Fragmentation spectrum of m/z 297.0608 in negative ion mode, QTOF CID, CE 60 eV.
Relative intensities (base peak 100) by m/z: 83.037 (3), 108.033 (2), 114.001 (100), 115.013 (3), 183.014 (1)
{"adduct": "[M-H]-", "neutral_mass": "298.0671", "candidate_formulas": "C11H16F2O5S (-1.9 ppm), C9H19ClN4OS2 (-2.7 ppm), C10H14N6OS2 (+3.4 ppm), C8H16FN4O3PS (+5.4 ppm), C5H14F4N6S2 (+7.8 ppm); 54 CHNOPSFCl formulas within 10 ppm", "formula": "C10H14N6OS2", "smiles": "n1nc(SCc2csc(N(CC)C(C)=O)n2)[nH]c1N"}
